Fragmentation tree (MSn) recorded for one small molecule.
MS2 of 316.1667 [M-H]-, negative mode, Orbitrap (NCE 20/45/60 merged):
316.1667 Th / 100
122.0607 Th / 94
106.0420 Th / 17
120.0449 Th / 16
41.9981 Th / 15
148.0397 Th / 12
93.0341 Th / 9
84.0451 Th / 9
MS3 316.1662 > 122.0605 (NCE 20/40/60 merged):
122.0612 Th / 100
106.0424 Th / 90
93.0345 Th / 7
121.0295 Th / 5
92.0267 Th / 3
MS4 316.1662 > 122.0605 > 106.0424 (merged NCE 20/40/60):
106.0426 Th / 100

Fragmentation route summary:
C17H22N3O3- -(C10H14N2O2)-> C7H8NO- -(H2N)-> C7H6O-
Identify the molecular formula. C17H23N3O3
What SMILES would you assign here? C1CC(NC(=O)NCc2cccc(O)c2)CCN1C(=O)C1CC1
